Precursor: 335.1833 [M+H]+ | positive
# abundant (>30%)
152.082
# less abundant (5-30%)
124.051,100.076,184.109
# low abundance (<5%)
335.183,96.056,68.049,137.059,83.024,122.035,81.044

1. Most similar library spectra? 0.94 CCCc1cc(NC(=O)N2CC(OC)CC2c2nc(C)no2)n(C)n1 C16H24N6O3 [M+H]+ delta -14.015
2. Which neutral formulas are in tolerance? C17H25F3O3 (+1.3 ppm), C23H26S (+1.5 ppm), C15H22N6O3 (+2.0 ppm), C12H26N6O3S (-8.0 ppm), C20H22N4O (-10.0 ppm); 35 CHNOPSFCl formulas within 10 ppm
3. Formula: C15H22N6O3
4. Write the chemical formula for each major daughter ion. 184.109 C8H14N3O2+; 152.082 C7H10N3O+; 124.051 C5H6N3O+; 100.076 C5H10NO+; 96.056 C4H6N3+
5. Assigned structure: CCc1cc(NC(=O)N2CC(OC)CC2c2nc(C)no2)n(C)n1
6. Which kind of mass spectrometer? Bruker timsTOF Pro 2
7. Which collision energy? 20/40/60 eV combined
8. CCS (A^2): 181.4
